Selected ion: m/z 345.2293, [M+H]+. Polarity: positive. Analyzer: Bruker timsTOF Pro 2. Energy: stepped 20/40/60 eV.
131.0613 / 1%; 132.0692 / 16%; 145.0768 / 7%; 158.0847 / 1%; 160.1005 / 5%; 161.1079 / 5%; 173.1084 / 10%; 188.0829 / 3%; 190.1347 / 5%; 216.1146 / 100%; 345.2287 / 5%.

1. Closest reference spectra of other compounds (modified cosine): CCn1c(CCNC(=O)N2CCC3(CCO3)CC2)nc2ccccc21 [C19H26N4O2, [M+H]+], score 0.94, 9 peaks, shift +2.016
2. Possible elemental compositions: C14H31F3N4S (-0.4 ppm), C10H30FN8O2P (+2.0 ppm), C19H28N4O2 (+2.3 ppm), C14H29ClN8 (+4.8 ppm), C14H28F4N4O (+6.1 ppm); 22 CHNOPSFCl formulas within 10 ppm
3. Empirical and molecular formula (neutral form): C19H28N4O2
4. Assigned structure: CCC(NC(=O)NCCc1nc2ccccc2n1CC)C1CCCO1
5. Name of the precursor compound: 3-[2-(1-ethyl-1H-1,3-benzodiazol-2-yl)ethyl]-1-[1-(oxolan-2-yl)propyl]urea
